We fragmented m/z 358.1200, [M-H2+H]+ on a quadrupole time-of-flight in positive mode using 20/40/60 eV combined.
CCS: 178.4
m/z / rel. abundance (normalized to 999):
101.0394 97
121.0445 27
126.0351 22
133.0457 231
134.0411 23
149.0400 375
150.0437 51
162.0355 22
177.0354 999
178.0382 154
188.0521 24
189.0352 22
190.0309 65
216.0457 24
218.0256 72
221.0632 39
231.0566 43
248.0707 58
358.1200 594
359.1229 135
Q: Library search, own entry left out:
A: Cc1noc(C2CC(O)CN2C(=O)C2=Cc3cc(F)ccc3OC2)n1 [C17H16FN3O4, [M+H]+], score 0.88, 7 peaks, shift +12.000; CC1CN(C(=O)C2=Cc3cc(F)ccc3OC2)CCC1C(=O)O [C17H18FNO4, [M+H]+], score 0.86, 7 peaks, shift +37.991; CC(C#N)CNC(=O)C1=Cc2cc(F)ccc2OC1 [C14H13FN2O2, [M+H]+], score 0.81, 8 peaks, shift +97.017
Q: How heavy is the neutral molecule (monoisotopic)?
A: 359.1281
Q: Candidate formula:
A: C18H18FN3O4
Q: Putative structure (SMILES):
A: C1=C(C(=O)N2CC(OC)CC2c2nnc(C)o2)COc2ccc(F)cc21
